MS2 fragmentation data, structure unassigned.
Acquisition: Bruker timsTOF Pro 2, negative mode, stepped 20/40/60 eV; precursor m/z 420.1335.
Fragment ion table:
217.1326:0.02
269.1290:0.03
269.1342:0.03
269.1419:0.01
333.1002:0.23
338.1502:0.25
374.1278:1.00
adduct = [M+HCOO]-
formula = C19H22ClN3O3
smiles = Cc1ccccc1C(=O)NC1CCN(C(=O)Cc2c(C)noc2Cl)CC1
name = N-{1-[2-(5-chloro-3-methyl-1,2-oxazol-4-yl)acetyl]piperidin-4-yl}-2-methylbenzamide
